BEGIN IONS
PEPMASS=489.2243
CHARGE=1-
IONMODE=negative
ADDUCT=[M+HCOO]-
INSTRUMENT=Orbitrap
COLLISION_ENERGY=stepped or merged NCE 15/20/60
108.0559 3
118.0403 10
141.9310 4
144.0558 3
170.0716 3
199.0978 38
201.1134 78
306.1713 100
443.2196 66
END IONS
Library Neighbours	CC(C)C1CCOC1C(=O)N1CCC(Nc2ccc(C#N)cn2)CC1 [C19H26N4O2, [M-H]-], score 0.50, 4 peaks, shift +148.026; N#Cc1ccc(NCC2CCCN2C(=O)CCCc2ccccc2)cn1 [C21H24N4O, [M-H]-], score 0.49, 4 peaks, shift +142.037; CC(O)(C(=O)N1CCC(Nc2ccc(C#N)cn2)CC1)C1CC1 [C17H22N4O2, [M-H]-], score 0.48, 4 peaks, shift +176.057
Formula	C25H28N6O2
Smiles	Cc1noc(C)c1CC(=O)N1CCCC2(C1)Nc1cccnc1N=C2NCc1ccccc1
